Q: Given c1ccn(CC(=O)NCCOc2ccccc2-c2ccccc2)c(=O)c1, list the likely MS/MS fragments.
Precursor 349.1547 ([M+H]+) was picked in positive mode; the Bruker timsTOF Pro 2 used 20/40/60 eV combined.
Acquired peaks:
big peaks: 136.040 / 108.045 / 80.050
mid-size peaks: 78.034
small peaks: 214.121
CCS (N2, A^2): 259.9
